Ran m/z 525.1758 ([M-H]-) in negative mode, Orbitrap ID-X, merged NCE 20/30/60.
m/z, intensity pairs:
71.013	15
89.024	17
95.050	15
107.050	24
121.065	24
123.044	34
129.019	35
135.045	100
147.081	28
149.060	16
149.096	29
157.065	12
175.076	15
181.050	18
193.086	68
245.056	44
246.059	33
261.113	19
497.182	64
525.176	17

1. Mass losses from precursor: CO (carbon monoxide) to 497.182
2. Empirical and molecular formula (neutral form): C28H30O10
3. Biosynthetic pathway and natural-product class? Terpenoids / Steroids
4. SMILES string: CC12CC3OC(=O)C1COC14OC5(C2C1=O)C(O)(CCC1C4CC2OC24CC=CC(=O)C14C)C(=O)OC35C
5. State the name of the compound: Physalin F
6. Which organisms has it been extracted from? Physalis minima, Physalis lagascae, Physalis angulata and 1 more
